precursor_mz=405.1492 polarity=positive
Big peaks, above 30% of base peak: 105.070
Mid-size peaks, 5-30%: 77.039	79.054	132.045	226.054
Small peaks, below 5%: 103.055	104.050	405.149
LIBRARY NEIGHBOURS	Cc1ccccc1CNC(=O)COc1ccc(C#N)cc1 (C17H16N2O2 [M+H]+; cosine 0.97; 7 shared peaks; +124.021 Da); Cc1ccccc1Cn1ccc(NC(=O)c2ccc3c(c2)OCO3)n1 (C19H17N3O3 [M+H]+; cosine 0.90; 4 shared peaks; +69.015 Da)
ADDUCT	[M+H]+
CANDIDATE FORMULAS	C10H20ClF3N10O2 (+2.0 ppm), C20H24N2O5S (+3.3 ppm), C16H26ClN4O4P (+9.7 ppm); 161 CHNOPSFCl formulas within 10 ppm
FORMULA	C20H24N2O5S
PRECURSOR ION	C20H25N2O5S+
FRAGMENTS	226.054 C10H12NO3S+, 132.045 C8H6NO+, 105.070 C8H9+, 103.055 C8H7+, 79.054 C6H7+, 77.039 C6H5+
DIAGNOSTIC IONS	77.039 = phenyl
SMILES	CCS(=O)(=O)NCc1ccc(C(=O)N(CC(=O)O)Cc2ccc(C)cc2)cc1
INSTRUMENT	Bruker timsTOF Pro 2
COLLISION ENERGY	stepped 20/40/60 eV
CCS	200.8
